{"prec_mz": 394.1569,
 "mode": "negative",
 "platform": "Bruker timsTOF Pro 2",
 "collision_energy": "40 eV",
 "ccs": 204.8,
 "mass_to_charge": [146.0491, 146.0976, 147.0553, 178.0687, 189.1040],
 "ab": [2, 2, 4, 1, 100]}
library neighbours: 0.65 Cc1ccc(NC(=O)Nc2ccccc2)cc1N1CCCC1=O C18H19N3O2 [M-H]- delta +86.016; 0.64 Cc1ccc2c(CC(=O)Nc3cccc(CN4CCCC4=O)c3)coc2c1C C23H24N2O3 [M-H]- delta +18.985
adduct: [M-H]-
neutral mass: 395.1634
formula: C25H21N3O2
fragments: 189.1040 C11H13N2O-; 147.0553 C8H7N2O-
smiles: Cc1cc(NC(=O)c2ccccc2-c2ccccc2C#N)ccc1N1CCCC1=O
